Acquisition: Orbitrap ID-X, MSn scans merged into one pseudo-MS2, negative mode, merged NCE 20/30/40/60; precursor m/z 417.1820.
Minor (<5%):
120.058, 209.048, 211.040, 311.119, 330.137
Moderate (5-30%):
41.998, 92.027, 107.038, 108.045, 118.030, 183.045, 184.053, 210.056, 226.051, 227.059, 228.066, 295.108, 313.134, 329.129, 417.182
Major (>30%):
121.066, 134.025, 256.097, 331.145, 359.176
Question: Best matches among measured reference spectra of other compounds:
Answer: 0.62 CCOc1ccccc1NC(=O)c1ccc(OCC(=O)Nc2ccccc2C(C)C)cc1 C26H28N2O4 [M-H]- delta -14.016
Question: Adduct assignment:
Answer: [M-H]-
Question: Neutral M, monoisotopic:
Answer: 418.1893
Question: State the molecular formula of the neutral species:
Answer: C25H26N2O4
Question: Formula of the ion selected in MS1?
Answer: C25H25N2O4-
Question: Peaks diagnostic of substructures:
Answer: 41.998 = cyanate
Question: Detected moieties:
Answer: amide, benzene ring
Question: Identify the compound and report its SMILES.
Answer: CCOc1ccccc1NC(=O)c1cccc(NC(=O)COc2c(C)cccc2C)c1
